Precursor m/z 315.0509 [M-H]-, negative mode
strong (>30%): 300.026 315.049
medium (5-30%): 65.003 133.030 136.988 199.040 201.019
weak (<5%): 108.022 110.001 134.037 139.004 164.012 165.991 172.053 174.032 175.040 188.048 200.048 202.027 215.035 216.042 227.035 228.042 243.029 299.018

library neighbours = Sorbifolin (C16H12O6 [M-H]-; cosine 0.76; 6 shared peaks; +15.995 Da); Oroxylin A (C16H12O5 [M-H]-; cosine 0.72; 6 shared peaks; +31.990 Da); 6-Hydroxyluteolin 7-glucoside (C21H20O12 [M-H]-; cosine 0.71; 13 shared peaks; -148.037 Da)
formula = C16H12O7
fragments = 300.026 C15H8O7-, 134.037 C8H6O2-, 133.030 C8H5O2-
class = O-methylated flavonoids
smiles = COc1c(O)cc2oc(-c3ccc(O)c(O)c3)cc(=O)c2c1O
name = 6-Methoxyluteolin
reported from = Salvia rosmarinus, Aloysia citrodora and 90 more
instrument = Orbitrap ID-X
collision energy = stepped or merged NCE 20/30/60
